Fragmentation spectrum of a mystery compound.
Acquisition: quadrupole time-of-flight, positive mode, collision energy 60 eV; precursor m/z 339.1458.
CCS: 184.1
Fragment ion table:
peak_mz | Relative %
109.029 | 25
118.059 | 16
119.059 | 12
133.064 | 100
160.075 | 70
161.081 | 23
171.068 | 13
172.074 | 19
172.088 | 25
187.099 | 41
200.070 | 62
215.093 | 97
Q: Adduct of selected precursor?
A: [M+H]+
Q: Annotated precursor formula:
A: C18H19N4O3+
Q: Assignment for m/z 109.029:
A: C6H5O2+
Q: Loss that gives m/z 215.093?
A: C7H8O2
Q: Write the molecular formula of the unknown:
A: C18H18N4O3
Q: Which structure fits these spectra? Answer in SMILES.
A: COc1ccc(OC(C)C(=O)Nc2cccc(-c3nnc[nH]3)c2)cc1
